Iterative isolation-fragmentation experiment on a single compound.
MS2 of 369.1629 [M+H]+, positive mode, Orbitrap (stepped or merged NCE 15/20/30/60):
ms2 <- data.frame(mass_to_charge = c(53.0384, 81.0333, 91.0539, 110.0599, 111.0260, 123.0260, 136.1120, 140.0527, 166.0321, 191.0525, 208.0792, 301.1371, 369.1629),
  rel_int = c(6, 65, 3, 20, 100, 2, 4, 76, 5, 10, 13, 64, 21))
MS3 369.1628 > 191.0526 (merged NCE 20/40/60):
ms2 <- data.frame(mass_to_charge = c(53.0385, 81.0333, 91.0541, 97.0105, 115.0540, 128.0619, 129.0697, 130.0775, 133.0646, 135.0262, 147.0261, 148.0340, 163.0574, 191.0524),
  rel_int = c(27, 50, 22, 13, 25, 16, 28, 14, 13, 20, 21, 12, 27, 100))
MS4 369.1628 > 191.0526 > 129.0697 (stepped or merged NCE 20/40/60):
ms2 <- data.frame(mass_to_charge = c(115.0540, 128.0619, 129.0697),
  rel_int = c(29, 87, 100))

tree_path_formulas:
C21H25N2O2S+ -(C10H14N2O)-> C11H11OS+ -(CH2OS)-> C10H9+
- Neutral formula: C21H24N2O2S
- Proposed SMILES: c1ccc(CCCNC(=O)N(CCc2cccs2)Cc2ccco2)cc1
